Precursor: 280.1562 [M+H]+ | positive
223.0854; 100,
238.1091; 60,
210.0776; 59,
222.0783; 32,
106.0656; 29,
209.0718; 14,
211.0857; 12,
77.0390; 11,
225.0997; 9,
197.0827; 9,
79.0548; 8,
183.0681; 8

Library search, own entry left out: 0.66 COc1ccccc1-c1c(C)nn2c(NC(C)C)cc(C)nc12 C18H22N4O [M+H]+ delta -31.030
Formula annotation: C16H17N5
Fragment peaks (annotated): 238.1091 C13H12N5+; 223.0854 C12H9N5+; 210.0776 C11H8N5+
Do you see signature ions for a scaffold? 77.0390 = phenyl
Molecular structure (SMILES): CCc1cccc(Nc2ncnc3c2ncn3C2CC2)c1
Instrument: Bruker timsTOF Pro 2
Energy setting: 60 eV
CCS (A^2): 170.7
